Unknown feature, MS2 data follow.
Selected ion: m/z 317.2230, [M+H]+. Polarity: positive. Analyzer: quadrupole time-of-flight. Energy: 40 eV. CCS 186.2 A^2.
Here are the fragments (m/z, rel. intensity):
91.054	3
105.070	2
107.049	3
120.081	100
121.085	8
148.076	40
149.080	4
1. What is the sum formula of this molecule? C19H28N2O2
2. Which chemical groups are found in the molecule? amide; benzene ring
3. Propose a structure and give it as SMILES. CNC(=O)c1ccc(CN(C)C(=O)CC2CCCC(C)C2)cc1
